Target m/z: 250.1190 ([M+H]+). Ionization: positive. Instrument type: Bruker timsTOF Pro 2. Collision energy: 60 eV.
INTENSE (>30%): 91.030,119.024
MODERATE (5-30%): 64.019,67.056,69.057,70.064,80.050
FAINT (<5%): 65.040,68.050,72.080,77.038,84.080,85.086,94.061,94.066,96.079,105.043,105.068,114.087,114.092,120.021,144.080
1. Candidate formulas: C12H15N3O3 (+1.5 ppm), C10H17F2N3S (+2.4 ppm), C10H20NO4P (-5.1 ppm), C7H15F4N3O2 (+6.8 ppm); 10 CHNOPSFCl formulas within 10 ppm
2. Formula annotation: C12H15N3O3
3. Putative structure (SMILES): C(=O)(c1cc(C#N)c[nH]1)N1CC(C)OC(CO)C1
